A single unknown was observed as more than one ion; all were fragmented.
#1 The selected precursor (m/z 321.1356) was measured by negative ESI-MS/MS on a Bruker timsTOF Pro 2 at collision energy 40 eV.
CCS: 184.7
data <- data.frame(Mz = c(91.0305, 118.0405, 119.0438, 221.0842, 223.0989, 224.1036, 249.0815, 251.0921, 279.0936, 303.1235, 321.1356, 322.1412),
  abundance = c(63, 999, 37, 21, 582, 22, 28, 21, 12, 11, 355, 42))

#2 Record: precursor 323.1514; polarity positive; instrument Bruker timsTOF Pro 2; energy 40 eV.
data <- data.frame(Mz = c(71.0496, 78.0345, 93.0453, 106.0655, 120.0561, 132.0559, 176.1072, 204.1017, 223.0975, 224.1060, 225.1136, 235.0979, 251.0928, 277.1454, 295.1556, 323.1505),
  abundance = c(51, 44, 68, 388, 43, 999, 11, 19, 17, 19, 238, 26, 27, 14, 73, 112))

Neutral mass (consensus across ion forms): 322.1429 from 321.1356 as [M-H]-, 322.1441 from 323.1514 as [M+H]+
FORMULA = C18H18N4O2
FRAGMENTS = from the [M-H]- precursor, 223.0989 C13H11N4-, 118.0405 C6H4N3-
SMILES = O=C(Nc1ccc(Cc2nnc3ccccn23)cc1)C1CCCO1
NAME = N-[4-({[1,2,4]triazolo[4,3-a]pyridin-3-yl}methyl)phenyl]oxolane-2-carboxamide
